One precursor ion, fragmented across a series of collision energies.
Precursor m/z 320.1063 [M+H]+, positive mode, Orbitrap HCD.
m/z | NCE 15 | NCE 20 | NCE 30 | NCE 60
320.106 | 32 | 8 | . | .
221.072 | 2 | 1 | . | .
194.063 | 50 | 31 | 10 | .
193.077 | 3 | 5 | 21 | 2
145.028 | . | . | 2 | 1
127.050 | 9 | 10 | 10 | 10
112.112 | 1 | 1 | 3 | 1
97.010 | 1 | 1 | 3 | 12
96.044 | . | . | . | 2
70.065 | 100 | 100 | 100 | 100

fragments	194.063 C10H12NOS+, 127.050 C5H7N2O2+, 97.010 C5H5S+, 70.065 C4H8N+
formula	C15H17N3O3S
smiles	COc1nccnc1OC1CCN(C(=O)Cc2ccsc2)C1
